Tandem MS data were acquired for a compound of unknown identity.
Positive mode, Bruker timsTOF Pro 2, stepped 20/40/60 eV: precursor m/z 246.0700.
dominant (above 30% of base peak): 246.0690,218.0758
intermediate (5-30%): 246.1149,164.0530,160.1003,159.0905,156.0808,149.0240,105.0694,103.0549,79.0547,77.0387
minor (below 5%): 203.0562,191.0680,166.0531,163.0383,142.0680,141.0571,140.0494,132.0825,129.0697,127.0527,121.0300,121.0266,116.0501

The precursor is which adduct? [M+H-H2O]+. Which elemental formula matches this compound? C12H13N3O2S. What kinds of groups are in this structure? carboxylic acid; thioether; benzene ring. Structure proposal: Cc1ccc(-n2cnnc2SCC(=O)O)cc1C.
